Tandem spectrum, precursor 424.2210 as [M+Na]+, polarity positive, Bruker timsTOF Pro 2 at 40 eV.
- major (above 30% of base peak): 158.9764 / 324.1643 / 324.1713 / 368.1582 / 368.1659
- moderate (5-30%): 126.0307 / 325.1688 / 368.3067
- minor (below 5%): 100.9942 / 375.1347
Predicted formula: C22H31N3O4. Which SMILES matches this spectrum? COc1ccc2c(ccn2CC(=O)N2CCC(NC(=O)OC(C)(C)C)CC2C)c1.
